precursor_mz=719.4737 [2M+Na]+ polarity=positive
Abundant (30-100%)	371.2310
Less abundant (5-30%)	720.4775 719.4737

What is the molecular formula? C20H32N2O3. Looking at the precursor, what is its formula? C40H64N4NaO6+. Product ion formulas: 371.2310 C20H32N2NaO3+. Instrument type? Bruker timsTOF Pro 2. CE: 20 eV. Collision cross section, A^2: 277.8.
